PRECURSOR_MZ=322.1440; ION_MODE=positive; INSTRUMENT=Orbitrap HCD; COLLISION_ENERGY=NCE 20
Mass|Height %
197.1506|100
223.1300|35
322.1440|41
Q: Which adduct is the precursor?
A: [M+H]+
Q: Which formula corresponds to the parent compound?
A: C13H19N7OS
Q: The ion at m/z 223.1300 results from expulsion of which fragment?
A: C4H5NS
Q: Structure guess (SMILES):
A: CN(C)c1nc(CNC(=O)Nc2cccs2)nc(N(C)C)n1
